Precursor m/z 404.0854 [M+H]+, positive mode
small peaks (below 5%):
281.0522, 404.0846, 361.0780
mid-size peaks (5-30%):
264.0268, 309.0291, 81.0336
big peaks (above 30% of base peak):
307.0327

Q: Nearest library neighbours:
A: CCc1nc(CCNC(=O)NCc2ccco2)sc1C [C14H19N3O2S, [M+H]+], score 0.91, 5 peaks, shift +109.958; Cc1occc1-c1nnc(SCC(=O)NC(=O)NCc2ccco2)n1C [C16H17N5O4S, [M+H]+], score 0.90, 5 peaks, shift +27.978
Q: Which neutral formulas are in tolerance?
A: C17H17N5O3S2 (+2.1 ppm), C12H18ClN9OS2 (+4.2 ppm), C17H9F4N7O (-5.8 ppm), C17H20F2NO4PS (-9.3 ppm); 201 CHNOPSFCl formulas within 10 ppm
Q: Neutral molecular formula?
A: C17H17N5O3S2
Q: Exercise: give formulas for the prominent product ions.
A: 307.0327 C12H11N4O2S2+; 264.0268 C11H10N3OS2+; 81.0336 C5H5O+
Q: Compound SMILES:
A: N(c1ccc(C)cc1)c1nnc(SCC(=O)NC(=O)NCc2ccco2)s1
Q: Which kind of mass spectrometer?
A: Bruker timsTOF Pro 2
Q: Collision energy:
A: 20 eV
Q: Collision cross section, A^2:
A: 199.1
